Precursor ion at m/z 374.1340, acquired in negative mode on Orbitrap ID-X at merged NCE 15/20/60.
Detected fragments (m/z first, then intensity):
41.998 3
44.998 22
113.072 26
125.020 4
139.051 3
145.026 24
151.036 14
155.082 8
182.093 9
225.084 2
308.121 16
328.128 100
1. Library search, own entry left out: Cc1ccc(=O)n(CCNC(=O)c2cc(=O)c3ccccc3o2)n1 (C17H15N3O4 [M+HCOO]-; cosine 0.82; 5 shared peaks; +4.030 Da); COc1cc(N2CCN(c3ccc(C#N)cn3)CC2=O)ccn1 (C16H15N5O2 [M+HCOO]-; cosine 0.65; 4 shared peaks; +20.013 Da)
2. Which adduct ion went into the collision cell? [M+HCOO]-
3. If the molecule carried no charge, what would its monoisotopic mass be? 329.1351
4. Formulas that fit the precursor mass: C11H24ClN3O6 (+1.3 ppm), C12H19F4N3O3 (-1.4 ppm), C15H18F3N3O2 (+2.1 ppm), C9H23N5O6S (-3.4 ppm); 25 CHNOPSFCl formulas within 5 ppm
5. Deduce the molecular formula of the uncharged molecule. C15H18F3N3O2
6. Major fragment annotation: 328.128 C15H17F3N3O2-, 308.121 C15H16F2N3O2-, 182.093 C8H12N3O2-, 155.082 C7H11N2O2-, 151.036 C9H5F2-, 145.026 C7H4F3-, 125.020 C7H3F2-, 113.072 C5H9N2O-
7. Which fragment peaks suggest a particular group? 41.998 = cyanate
8. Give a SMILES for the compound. NC(CC(=O)NCC(=O)NC1CC1)Cc1cc(F)c(F)cc1F
